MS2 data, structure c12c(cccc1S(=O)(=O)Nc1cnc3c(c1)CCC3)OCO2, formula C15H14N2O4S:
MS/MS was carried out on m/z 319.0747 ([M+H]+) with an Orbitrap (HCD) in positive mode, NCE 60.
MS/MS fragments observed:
intense, > 30 %: m/z 107.0726 134.0834
moderate, 5–30 %: m/z 106.0648 133.0757
